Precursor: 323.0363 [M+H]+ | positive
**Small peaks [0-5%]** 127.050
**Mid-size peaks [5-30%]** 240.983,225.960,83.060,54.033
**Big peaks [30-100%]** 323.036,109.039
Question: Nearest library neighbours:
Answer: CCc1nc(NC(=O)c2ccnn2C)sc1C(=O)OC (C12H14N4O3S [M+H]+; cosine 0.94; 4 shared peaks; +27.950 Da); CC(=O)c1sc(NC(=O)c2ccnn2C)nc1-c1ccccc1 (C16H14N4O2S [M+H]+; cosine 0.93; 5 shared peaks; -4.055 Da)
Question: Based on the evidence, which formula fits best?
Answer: C13H11ClN4O2S
Question: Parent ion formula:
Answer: C13H12ClN4O2S+
Question: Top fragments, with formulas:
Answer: 240.983 C9H6ClN2O2S+, 225.960 C8H3ClN2O2S+, 109.039 C5H5N2O+, 83.060 C4H7N2+
Question: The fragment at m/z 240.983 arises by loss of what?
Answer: C4H6N2
Question: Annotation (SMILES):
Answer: COc1ccc(Cl)c2sc(NC(=O)c3ccnn3C)nc12
Question: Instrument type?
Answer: Orbitrap ID-X
Question: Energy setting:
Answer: stepped or merged NCE 20/30/60
